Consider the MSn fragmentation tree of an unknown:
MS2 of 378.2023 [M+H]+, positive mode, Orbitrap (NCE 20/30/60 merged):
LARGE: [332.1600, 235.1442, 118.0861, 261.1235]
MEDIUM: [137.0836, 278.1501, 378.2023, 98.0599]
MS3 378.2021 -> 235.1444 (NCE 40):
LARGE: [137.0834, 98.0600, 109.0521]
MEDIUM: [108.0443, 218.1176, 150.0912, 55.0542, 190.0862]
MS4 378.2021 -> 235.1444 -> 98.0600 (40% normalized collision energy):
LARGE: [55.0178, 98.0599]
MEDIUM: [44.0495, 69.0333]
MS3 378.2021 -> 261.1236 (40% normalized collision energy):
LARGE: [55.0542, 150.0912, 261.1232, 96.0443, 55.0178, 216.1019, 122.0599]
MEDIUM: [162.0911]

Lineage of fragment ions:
C19H28N3O5+ -(C6H9NO3)-> C13H19N2O2+ -(C8H11NO)-> C5H8NO+
C19H28N3O5+ -(C5H11NO2)-> C14H17N2O3+
FORMULA: C19H27N3O5
SMILES: CCOC(=O)CCNC(=O)NCC1CC(=O)N(c2ccc(OCC)cc2)C1
